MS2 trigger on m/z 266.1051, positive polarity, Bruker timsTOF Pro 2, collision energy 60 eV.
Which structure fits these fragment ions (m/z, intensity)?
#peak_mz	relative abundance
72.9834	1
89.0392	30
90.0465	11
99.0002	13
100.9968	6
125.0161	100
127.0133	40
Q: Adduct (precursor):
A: [M+H]+
Q: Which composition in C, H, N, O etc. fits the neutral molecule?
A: C13H16ClN3O
Q: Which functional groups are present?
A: tertiary amine; benzene ring; aryl chloride
Q: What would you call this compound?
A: [(2-chlorophenyl)methyl](ethyl)[(5-methyl-1,3,4-oxadiazol-2-yl)methyl]amine
Q: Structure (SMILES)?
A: CCN(Cc1nnc(C)o1)Cc1ccccc1Cl
